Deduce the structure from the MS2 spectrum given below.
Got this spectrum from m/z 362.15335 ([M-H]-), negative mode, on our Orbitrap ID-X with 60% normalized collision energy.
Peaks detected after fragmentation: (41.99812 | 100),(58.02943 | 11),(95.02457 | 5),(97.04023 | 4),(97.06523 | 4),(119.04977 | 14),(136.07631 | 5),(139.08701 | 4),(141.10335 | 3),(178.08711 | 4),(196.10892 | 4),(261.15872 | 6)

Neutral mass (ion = [M-H]-): 362.15335 + 1.0073 = 363.1606 Da.
Elemental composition C18H25N3O3S (-2.9 ppm, RDBE 8), picked from 36 formulas within 5 ppm.
Working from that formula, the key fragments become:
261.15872 C15H21N2O2-, loss of C3H3NOS
136.07631 C8H10NO-, loss of C10H14N2O2S
119.04977 C8H7O-, loss of C10H17N3O2S
97.06523 C6H9O-, loss of C12H15N3O2S
95.02457 C4H3N2O-, loss of C14H21NO2S
58.02943 C2H4NO-, loss of C16H20N2O2S
41.99812 CNO-, loss of C17H24N2O2S; cyanate
Fragment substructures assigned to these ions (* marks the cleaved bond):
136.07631 *NCCc1ccc(O)cc1
119.04977 *CCc1ccc(O)cc1
95.02457 *CC1NC(=O)NC1*
The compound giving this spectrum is Biotinyl tyramide, C18H25N3O3S, SMILES O=C(CCCCC1SCC2NC(=O)NC21)NCCc1ccc(O)cc1.
